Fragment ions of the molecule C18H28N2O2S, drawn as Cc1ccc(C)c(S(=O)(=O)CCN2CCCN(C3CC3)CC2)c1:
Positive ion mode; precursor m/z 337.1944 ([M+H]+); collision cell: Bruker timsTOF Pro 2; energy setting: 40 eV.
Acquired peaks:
82.0654:29[C5H8N+] 86.0965:30[C5H12N+] 96.0812:59[C6H10N+] 98.0968:36[C6H12N+] 105.0703:42[C8H9+] 110.0968:25[C7H12N+] 111.0925:85[C6H11N2+] 112.1125:21[C7H14N+] 139.1235:40[C8H15N2+] 140.1315:100[C8H16N2+] 153.1393:26[C9H17N2+] 240.1064:44[C12H18NO2S+]
Collision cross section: 178.8
